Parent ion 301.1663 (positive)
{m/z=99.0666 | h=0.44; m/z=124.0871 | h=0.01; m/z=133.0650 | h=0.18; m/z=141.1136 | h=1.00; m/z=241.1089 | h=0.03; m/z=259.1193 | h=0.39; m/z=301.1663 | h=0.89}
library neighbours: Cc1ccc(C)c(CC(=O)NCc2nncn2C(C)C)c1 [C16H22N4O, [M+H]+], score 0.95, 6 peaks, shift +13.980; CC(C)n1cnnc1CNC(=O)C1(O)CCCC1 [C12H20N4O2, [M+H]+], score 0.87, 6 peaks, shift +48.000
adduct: [M+H]+
candidate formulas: C16H20N4O2 (+1.3 ppm), C13H21FN4O3 (-2.5 ppm), C16H28OS2 (+2.9 ppm), C8H24N6O4S (+3.5 ppm); 13 CHNOPSFCl formulas within 5 ppm
formula: C16H20N4O2
precursor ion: C16H21N4O2+
fragments: 259.1193 C13H15N4O2+; 141.1136 C6H13N4+; 99.0666 C3H7N4+
neutral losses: C3H6 (propene) to 259.1193
smiles: C1(C(=O)NCc2nncn2C(C)C)CCOc2ccccc21
name: N-{[4-(propan-2-yl)-4H-1,2,4-triazol-3-yl]methyl}-3,4-dihydro-2H-1-benzopyran-4-carboxamide
instrument: Orbitrap ID-X
collision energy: NCE 20
